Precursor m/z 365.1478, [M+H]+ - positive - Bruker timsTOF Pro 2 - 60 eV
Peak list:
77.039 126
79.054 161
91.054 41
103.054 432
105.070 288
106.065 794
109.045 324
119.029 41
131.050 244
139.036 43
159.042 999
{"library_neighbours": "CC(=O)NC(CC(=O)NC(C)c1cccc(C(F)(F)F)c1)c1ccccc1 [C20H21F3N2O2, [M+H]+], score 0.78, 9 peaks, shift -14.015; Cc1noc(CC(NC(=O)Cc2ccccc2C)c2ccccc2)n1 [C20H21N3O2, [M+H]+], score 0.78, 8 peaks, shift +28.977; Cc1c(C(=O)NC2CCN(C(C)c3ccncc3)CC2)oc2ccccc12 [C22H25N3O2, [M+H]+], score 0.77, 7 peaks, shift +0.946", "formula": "C19H19F3N2O2", "precursor_ion": "C19H20F3N2O2+", "groups": "amide; benzene ring; trifluoromethyl", "name": "3-acetamido-3-phenyl-N-{[4-(trifluoromethyl)phenyl]methyl}propanamide", "smiles": "CC(=O)NC(CC(=O)NCc1ccc(C(F)(F)F)cc1)c1ccccc1"}
